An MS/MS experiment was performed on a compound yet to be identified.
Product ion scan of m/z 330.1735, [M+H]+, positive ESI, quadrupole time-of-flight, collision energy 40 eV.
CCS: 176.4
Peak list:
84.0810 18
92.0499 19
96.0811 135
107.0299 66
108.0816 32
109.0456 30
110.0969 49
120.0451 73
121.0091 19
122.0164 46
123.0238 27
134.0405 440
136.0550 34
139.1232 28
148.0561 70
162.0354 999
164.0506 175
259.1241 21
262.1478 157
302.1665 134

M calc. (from [M+H]+): 330.1735 - 1.0073 = 329.1662 Da
For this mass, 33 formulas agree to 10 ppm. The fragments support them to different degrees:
C17H20FN5O +3.1 ppm, 100%
C10H28N5O3PS +3.6 ppm, 88%
C20H19N5 +6.6 ppm, 72%
Peak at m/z 107.0299: consistent with C7H4F+ from C17H20FN5O, impossible for C10H28N5O3PS.
C17H20FN5O is favoured by the fragmentation data (+3.1 ppm; RDBE 10).
Taking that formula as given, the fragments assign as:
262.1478 C13H17FN5+, loss of C4H4O
164.0506 C9H7FNO+, loss of C8H14N4
162.0354 C9H5FNO+, loss of C8H16N4
148.0561 C9H7FN+, loss of C8H14N4O
134.0405 C8H5FN+, loss of C9H16N4O
107.0299 C7H4F+, loss of C10H17N5O
96.0811 C6H10N+, loss of C11H11FN4O
Product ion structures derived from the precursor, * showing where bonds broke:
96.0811 *C1CN(C)CC1(*)C
Solution: rac-1-{3-[(3aR,6aS)-3a,5-dimethyl-octahydropyrrolo[3,4-c]pyrrole-2-carbonyl]-4-fluorophenyl}-1H-1,2,3-triazole (C17H20FN5O), SMILES CN1CC2CN(C(=O)c3cc(-n4ccnn4)ccc3F)CC2(C)C1.
